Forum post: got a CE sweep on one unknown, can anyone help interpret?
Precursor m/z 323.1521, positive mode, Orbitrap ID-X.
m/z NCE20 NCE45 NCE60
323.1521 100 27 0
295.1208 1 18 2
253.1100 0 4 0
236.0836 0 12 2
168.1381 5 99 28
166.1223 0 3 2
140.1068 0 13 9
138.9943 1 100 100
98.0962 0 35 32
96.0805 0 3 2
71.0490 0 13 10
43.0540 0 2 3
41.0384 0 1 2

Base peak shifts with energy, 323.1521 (C17H24ClN2O2+) first, then 138.9943 (C7H4ClO+) at the top of the ramp.
Precursor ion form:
[M+H]+
Can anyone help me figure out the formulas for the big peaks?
295.1208 C15H20ClN2O2+, 236.0836 C13H15ClNO+, 168.1381 C10H18NO+, 140.1068 C8H14NO+, 138.9943 C7H4ClO+, 98.0962 C6H12N+, 71.0490 C4H7O+
Formula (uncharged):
C17H23ClN2O2
What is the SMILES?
O=C(NCC1CCN(C2CCOC2)CC1)c1ccccc1Cl
